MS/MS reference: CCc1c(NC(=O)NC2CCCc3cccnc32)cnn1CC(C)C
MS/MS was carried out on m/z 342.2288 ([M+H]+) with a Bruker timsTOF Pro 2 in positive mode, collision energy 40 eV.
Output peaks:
#mz  RelativeIntensity  annotation
132.082  100  C9H10N+
117.058  8  C8H7N+
149.108  7  C9H13N2+
138.067  3  C6H8N3O+
168.150  3  C9H18N3+
194.130  3  C10H16N3O+
175.087  2  C10H11N2O+
Ion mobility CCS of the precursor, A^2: 187.5
